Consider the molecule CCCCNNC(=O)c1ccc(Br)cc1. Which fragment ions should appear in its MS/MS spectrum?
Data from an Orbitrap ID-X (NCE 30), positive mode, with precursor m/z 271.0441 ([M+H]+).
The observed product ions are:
214.9819:100|59.0240:25|182.9444:19|271.0448:17|57.0699:14|45.0448:3|196.9713:2|41.0387:2
